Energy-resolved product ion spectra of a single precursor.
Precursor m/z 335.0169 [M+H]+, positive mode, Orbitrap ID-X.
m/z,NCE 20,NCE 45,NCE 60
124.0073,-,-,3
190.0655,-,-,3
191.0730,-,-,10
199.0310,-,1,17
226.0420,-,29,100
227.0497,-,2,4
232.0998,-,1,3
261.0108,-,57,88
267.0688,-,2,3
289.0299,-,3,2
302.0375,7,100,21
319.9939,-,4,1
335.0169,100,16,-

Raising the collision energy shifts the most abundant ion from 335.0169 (C16H13Cl2N2S+) to 226.0420 (C14H9ClN+).
Fragments	261.0108 C14H9Cl2N+, 226.0420 C14H9ClN+
Formula	C16H12Cl2N2S
Smiles	CN1C(=S)CN=C(c2ccccc2Cl)c2cc(Cl)ccc21
